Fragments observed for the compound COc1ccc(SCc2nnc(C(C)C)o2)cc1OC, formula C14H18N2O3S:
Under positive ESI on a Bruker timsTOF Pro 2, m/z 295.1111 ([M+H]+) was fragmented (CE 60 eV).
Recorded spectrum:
Tall, 30-100%: 84.0688 93.0341 94.0418 97.0110 109.0113 127.0218 155.0166 | Medium, 5-30%: 96.0035 109.0286 111.0559 124.0525 125.0059 126.0138 126.0793 154.0088 167.0169
